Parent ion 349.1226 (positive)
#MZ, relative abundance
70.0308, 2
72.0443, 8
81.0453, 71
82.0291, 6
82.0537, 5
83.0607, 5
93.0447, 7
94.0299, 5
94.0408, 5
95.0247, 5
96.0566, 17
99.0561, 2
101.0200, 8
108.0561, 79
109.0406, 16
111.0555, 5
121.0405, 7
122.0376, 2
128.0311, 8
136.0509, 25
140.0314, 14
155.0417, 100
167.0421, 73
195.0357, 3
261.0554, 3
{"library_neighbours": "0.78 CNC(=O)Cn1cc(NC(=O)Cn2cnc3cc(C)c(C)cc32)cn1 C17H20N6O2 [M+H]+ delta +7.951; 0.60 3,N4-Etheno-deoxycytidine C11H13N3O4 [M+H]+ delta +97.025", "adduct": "[M+H]+", "formula": "C15H14F2N6O2", "fragments": "167.0421 C8H5F2N2+, 155.0417 C7H5F2N2+, 136.0509 C6H6N3O+, 108.0561 C5H6N3+, 93.0447 C5H5N2+, 82.0537 C4H6N2+, 81.0453 C4H5N2+, 72.0443 C3H6NO+", "groups": "amide; benzene ring; imidazole; pyrazole; aryl fluoride", "smiles": "CNC(=O)Cn1cc(NC(=O)Cn2cnc3cc(F)c(F)cc32)cn1", "instrument": "Bruker timsTOF Pro 2", "collision_energy": "60 eV", "ccs": "174.6"}
